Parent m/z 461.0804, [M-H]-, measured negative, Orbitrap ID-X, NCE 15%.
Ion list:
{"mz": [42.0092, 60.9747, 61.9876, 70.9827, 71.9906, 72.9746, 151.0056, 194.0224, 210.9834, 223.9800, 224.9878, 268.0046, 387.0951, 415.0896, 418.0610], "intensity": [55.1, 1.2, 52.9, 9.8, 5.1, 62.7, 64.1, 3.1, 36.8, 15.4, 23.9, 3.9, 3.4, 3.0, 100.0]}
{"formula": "C19H19ClN6O4S", "groups": "amide; methoxy; thioether; benzene ring; aryl chloride", "smiles": "COc1ccc(C=NNC(=O)CSc2nnnn2-c2ccc(Cl)cc2)c(OC)c1OC"}
